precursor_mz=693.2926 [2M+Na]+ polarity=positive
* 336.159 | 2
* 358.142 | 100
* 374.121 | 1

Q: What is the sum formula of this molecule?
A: C21H21NO3
Q: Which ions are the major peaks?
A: 358.142 C21H21NNaO3+
Q: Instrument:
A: Bruker timsTOF Pro 2
Q: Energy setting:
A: 40 eV
Q: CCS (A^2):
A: 296.5
